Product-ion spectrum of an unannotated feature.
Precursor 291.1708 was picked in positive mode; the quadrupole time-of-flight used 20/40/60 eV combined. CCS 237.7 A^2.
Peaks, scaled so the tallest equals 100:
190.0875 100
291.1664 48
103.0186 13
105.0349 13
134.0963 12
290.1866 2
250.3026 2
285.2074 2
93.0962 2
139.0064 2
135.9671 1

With [M+H]+ as the ion type, we get M = 291.1708 - 1.0073 = 290.1635.
Neutral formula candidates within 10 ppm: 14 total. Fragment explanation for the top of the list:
C9H22N8OS -0.7 ppm, 75%
C16H22N2O3 +1.7 ppm, 92%
C11H23ClN6O +4.6 ppm, 67%
C10H23N6O2P +5.2 ppm, 75%
C9H19FN8O2 +7.0 ppm, 84%
Top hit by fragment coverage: C16H22N2O3 [+1.7 ppm, RDBE 7]
Product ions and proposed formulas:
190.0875 C11H12NO2+, loss of C5H11NO
134.0963 C9H12N+, loss of C7H11NO3
105.0349 C7H5O+, loss of C9H18N2O2; benzoyl
103.0186 C7H3O+, loss of C9H20N2O2
Substructures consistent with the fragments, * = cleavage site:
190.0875 *C(=O)c1ccc(C(=O)NC(C)C)cc1
Solution: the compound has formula C16H22N2O3 and SMILES N1(C(=O)c2ccc(C(=O)NC(C)C)cc2)CCCC1CO.
